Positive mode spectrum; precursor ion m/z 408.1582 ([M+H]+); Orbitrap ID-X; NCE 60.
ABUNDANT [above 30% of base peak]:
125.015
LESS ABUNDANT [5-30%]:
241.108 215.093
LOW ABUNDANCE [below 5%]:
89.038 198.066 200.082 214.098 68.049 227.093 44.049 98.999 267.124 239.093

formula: C22H22ClN5O
groups: tertiary amine; aniline nitrogen; benzene ring; pyridine; piperazine; furan; pyrimidine
smiles: Cc1cc(C)c2c(n1)oc1c(N3CCN(Cc4ccc(Cl)cc4)CC3)ncnc12
